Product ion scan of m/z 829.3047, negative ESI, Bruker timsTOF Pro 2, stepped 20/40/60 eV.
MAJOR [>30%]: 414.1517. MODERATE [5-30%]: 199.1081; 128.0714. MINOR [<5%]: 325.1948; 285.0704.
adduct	[2M-H]-
formula	C21H25N3O4S
smiles	Cc1ccc(-c2nc(CC(=O)N(C)CC(=O)N3CCC(C(=O)O)CC3)cs2)cc1
